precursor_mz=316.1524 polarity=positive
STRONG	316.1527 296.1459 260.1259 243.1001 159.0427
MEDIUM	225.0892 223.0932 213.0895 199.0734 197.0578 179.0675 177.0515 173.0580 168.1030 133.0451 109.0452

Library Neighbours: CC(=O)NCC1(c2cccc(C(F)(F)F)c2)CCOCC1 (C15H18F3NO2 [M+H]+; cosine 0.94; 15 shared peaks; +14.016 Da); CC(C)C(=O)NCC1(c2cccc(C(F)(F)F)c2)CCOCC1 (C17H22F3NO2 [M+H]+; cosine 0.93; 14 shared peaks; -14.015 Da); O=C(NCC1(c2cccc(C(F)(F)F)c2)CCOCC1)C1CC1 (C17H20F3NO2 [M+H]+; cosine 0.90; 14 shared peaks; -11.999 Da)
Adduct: [M+H]+
Formula: C16H20F3NO2
Fragments: 296.1459 C16H20F2NO2+; 260.1259 C13H17F3NO+; 243.1001 C13H14F3O+; 177.0515 C11H7F2+; 159.0427 C8H6F3+
Groups: amide, benzene ring, trifluoromethyl
Smiles: CCC(=O)NCC1(c2cccc(C(F)(F)F)c2)CCOCC1
Name: N-({4-[3-(trifluoromethyl)phenyl]oxan-4-yl}methyl)propanamide
Instrument: Bruker timsTOF Pro 2
Collision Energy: stepped 20/40/60 eV
Ccs: 169.0
